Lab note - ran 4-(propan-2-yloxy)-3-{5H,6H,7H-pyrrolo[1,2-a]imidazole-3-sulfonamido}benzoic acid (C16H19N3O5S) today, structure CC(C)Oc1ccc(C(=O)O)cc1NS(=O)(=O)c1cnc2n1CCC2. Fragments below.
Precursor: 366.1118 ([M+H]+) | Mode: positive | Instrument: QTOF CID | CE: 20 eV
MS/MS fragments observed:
strong (>30%): 136.040 306.055 324.066 348.103 366.113
medium (5-30%): 153.043 155.028 171.023 173.039 178.087 189.034 195.090
weak (<5%): 109.077
Ion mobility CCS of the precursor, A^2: 183.1
